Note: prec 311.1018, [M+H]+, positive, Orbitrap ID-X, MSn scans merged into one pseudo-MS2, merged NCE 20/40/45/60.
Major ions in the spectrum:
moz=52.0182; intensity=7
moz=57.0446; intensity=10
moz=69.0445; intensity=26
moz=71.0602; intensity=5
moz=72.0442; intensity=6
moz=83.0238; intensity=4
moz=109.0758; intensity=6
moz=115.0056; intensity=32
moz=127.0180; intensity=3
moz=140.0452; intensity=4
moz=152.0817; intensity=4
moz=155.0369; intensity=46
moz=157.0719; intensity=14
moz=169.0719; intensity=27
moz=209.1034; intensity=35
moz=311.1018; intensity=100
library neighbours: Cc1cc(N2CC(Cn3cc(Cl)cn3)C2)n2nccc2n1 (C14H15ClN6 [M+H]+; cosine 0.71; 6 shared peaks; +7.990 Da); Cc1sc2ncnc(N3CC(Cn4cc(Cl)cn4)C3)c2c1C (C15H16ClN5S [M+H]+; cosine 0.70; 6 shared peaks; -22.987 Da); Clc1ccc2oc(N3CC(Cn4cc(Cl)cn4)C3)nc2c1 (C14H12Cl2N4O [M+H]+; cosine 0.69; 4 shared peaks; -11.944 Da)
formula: C12H15ClN6O2
fragments: 209.1034 C9H13N4O2+, 169.0719 C6H9N4O2+, 155.0369 C7H8ClN2+, 115.0056 C4H4ClN2+, 69.0445 C3H5N2+
smiles: COc1nc(OC)nc(N2CC(Cn3cc(Cl)cn3)C2)n1
